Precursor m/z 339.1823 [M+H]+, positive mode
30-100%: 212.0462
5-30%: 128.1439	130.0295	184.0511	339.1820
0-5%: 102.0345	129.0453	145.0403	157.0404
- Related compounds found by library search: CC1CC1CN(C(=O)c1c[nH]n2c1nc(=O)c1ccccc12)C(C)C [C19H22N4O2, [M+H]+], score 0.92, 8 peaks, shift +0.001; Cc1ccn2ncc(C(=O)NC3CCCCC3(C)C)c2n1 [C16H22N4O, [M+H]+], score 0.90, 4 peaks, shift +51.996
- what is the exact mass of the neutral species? 338.1743
- Molecular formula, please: C19H22N4O2
- Which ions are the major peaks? 212.0462 C11H6N3O2+; 184.0511 C10H6N3O+; 128.1439 C8H18N+
- Identify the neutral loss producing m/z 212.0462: C8H17N
- Chemical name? 3-(4,4-dimethylazepane-1-carbonyl)-1H,5H-pyrazolo[1,5-a]quinazolin-5-one
- Output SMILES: c1cccc2c(=O)nc3c(C(=O)N4CCCC(C)(C)CC4)c[nH]n3c12
- Instrument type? Bruker timsTOF Pro 2
- CE: 20/40/60 eV combined
- Collision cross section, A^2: 179.2
